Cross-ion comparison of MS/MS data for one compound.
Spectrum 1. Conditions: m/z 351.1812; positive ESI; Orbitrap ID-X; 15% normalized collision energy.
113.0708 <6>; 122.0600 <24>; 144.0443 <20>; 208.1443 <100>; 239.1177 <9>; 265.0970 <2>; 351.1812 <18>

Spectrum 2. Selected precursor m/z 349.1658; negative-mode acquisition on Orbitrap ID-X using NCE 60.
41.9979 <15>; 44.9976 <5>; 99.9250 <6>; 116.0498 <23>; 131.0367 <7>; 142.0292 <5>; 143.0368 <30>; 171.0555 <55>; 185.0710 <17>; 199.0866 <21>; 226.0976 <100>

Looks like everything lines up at 350.1739 from 351.1812 as [M+H]+, 350.1731 from 349.1658 as [M-H]- neutral.
1. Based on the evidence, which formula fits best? C20H22N4O2
2. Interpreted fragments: from the [M-H]- precursor, 226.0976 C13H12N3O-, 199.0866 C12H11N2O-, 185.0710 C11H9N2O-, 171.0555 C10H7N2O-, 116.0498 C8H6N-
3. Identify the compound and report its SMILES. C(c1ccc(OC)nc1)N1CCN(C(=O)c2c[nH]c3ccccc23)CC1
4. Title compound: 3-{4-[(6-METHOXYPYRIDIN-3-YL)METHYL]PIPERAZINE-1-CARBONYL}-1H-INDOLE
